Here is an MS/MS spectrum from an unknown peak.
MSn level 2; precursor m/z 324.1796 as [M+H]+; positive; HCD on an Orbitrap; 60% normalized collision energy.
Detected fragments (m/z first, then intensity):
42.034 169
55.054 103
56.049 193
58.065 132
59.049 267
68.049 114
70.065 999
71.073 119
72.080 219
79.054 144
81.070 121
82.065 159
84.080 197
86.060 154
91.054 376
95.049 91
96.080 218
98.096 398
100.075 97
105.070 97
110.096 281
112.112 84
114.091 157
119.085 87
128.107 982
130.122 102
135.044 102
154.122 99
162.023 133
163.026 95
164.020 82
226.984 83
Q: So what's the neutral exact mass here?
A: 323.1733
Q: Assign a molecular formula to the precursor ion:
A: C17H26NO5+
Q: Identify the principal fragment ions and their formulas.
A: 128.107 C7H14NO+; 110.096 C7H12N+; 98.096 C6H12N+; 96.080 C6H10N+; 91.054 C7H7+; 72.080 C4H10N+; 70.065 C4H8N+; 59.049 C3H7O+
Q: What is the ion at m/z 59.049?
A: C3H7O+
Q: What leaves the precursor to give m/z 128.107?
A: C10H12O4
Q: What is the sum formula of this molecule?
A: C17H25NO5
Q: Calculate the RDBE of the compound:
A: 6
Q: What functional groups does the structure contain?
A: ester, alcohol, methoxy, tertiary amine, benzene ring, morpholine
Q: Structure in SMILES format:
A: COC(=O)c1ccc(OCC(O)CN2CC(C)OC(C)C2)cc1
